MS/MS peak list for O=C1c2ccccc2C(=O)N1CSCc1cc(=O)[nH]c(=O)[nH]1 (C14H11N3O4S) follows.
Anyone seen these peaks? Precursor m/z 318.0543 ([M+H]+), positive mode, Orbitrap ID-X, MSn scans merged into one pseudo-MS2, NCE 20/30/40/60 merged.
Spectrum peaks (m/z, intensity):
above 30% of base peak | 77.0384 [C6H5+], 160.0392 [C9H6NO2+]
5-30% | 51.0229, 95.0490, 105.0334 [C7H5O+], 105.0446, 133.0283 [C8H5O2+]
